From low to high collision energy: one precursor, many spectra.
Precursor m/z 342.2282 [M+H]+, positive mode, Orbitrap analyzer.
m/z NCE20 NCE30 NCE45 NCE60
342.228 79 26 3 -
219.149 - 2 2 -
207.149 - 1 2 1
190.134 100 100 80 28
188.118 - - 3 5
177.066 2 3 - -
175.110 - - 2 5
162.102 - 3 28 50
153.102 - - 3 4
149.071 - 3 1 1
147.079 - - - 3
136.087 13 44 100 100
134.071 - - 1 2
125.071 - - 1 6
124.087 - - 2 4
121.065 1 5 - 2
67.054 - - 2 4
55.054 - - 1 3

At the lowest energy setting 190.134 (C11H16N3+) is the base peak; at the highest, 136.087 (C7H10N3+) is.
Top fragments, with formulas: 190.134 C11H16N3+; 162.102 C9H12N3+; 136.087 C7H10N3+
Elemental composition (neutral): C19H27N5O
Can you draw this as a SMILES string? CCc1cnc(N2CCC(COc3ccc(C(C)(C)C)nn3)C2)nc1
